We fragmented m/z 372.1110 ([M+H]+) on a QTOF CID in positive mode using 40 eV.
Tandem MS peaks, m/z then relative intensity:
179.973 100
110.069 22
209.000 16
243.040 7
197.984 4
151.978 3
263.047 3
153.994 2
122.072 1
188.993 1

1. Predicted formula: C15H16F3N5OS
2. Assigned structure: c1ccnnc1N(C)C1CCN(C(=O)c2ncsc2C(F)(F)F)CC1
